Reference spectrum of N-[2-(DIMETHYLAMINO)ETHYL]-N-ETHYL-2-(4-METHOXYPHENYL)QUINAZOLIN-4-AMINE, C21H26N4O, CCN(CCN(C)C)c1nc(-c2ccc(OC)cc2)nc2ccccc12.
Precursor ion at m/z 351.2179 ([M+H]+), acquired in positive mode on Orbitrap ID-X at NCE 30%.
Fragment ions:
strong (>30%): 72.081 [C4H10N+] 306.160 [C19H20N3O+]
medium (5-30%): 237.102 [C15H13N2O+] 351.218 [C21H27N4O+]
weak (<5%): 115.123 [C6H15N2+] 149.059
